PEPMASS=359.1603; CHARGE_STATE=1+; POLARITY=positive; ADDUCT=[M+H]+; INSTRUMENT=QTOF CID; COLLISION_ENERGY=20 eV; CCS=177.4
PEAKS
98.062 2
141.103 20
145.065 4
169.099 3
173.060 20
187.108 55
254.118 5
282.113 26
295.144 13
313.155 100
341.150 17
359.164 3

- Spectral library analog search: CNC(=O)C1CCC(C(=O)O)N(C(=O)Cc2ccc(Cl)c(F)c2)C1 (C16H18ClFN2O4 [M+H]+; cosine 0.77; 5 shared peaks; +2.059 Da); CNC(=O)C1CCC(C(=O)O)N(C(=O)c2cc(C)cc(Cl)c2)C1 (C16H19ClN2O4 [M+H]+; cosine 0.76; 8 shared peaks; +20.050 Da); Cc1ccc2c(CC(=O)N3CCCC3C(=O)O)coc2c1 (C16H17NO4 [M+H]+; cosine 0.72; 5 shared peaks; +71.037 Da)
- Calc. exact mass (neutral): 358.1529
- Candidate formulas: C19H22N2O5 (+0.4 ppm), C12H19F5N6O (-2.9 ppm), C17H21F3N2O3 (+7.2 ppm), C15H32ClO3PS (+8.9 ppm); 75 CHNOPSFCl formulas within 10 ppm
- Chemical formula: C19H22N2O5
- Exercise: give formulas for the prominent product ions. 313.155 C18H21N2O3+, 282.113 C17H16NO3+, 187.108 C8H15N2O3+, 173.060 C11H9O2+, 141.103 C7H13N2O+
- Best-matching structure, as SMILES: CNC(=O)C1CCC(C(=O)O)N(C(=O)Cc2coc3ccc(C)cc23)C1
